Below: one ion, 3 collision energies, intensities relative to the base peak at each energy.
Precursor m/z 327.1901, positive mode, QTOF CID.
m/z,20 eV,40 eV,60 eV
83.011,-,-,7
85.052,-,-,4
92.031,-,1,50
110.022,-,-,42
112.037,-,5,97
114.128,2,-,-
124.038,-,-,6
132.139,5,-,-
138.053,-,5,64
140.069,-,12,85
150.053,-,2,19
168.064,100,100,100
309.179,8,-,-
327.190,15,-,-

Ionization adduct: [M+H]+. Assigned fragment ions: 168.064 C6H9F3NO+; 150.053 C6H7F3N+; 140.069 C5H9F3N+; 138.053 C5H7F3N+; 112.037 C3H5F3N+; 110.022 C3H3F3N+; 92.031 C3H4F2N+. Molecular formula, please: C14H25F3N2O3. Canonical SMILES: CC(C)(C)CC(CO)NC(=O)C1COCCN1CC(F)(F)F.
